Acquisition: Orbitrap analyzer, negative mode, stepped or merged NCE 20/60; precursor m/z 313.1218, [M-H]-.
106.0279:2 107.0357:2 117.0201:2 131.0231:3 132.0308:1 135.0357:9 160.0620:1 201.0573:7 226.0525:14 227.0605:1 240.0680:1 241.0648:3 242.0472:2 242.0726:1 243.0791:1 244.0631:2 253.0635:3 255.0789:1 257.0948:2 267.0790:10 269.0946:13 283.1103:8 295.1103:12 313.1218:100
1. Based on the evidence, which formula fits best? C15H15FN6O
2. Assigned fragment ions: 295.1103 C15H12FN6-, 269.0946 C13H10FN6-, 226.0525 C11H5FN5-
3. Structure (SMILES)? c1(Nc2ccc(F)cc2)nc(N2CCOCC2)c2[nH]cnc2n1
